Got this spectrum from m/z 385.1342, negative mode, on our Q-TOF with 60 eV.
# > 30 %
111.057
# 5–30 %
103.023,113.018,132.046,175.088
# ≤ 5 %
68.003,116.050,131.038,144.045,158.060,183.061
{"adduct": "[M-H]-", "formula": "C19H22N4O3S", "smiles": "CC(C)C(=O)Nc1nc(CC(=O)NCCN2C(=O)Cc3ccccc32)cs1"}
